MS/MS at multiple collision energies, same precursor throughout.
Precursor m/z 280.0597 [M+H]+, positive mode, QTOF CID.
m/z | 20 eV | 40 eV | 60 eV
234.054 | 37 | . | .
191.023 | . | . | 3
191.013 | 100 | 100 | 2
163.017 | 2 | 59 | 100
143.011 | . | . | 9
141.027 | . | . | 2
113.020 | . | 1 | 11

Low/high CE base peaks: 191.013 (C8H3F4O+) / 163.017 (C7H3F4+).
- Molecular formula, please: C11H9F4NO3
- What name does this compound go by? (2S)-2-{[3-fluoro-5-(trifluoromethyl)phenyl]formamido}propanoic acid
- Inferred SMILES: CC(NC(=O)c1cc(F)cc(C(F)(F)F)c1)C(=O)O
